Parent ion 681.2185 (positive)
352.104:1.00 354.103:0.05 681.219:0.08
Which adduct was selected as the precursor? [2M+Na]+
Molecular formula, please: C14H20ClN3O4
Instrument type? Bruker timsTOF Pro 2
Collision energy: 20 eV
Collision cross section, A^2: 251.8
